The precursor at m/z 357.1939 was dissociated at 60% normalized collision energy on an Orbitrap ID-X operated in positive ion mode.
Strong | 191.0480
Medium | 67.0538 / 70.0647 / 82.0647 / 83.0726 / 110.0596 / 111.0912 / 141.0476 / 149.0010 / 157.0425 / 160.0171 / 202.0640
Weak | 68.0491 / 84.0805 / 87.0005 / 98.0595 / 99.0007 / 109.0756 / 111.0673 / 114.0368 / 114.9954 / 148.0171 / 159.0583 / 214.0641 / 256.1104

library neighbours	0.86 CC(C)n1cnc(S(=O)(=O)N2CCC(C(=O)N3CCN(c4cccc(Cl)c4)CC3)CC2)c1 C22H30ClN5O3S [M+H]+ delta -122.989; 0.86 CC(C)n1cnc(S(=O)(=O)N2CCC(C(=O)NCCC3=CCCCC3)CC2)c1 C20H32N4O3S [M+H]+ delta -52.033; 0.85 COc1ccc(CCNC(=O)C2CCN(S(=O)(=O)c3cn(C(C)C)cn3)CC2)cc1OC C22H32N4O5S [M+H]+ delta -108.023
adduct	[M+H]+
neutral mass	356.1882
candidate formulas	C16H31ClF2N2S (+0.5 ppm), C16H28N4O3S (-4.5 ppm), C18H32Cl2F2 (+4.8 ppm); 24 CHNOPSFCl formulas within 5 ppm
formula	C16H28N4O3S
fragments	202.0640 C7H12N3O2S+; 191.0480 C6H11N2O3S+; 160.0171 C4H6N3O2S+; 82.0647 C5H8N+; 70.0647 C4H8N+
diagnostic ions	84.0805 = tetrahydropyridinium (piperidine type)
name	N-(BUTAN-2-YL)-1-{[1-(PROPAN-2-YL)-1H-IMIDAZOL-4-YL]SULFONYL}PIPERIDINE-4-CARBOXAMIDE
smiles	C1CN(S(=O)(=O)c2cn(C(C)C)cn2)CCC1C(=O)NC(C)CC
